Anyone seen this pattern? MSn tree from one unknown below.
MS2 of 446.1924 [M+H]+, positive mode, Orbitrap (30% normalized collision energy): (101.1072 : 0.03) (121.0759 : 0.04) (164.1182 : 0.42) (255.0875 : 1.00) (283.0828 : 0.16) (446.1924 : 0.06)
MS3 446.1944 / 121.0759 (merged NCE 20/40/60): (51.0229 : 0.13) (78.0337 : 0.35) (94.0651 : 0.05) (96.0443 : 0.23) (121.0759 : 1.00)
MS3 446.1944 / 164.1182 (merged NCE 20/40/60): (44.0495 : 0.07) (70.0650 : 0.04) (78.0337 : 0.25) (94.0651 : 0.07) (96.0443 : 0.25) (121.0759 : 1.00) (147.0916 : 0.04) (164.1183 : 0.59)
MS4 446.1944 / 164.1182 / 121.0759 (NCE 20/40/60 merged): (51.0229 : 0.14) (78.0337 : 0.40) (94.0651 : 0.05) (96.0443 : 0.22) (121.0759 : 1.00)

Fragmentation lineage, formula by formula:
C23H24N7O3+, minus C16H15N5O3 gives C7H9N2+
C23H24N7O3+, minus C14H10N4O3 gives C9H14N3+, minus C2H5N gives C7H9N2+
Formula:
C23H23N7O3
SMILES:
COc1ccc(-c2cc3c(=O)n(CC(=O)N4CCN(c5ccccn5)CC4)ncn3n2)cc1
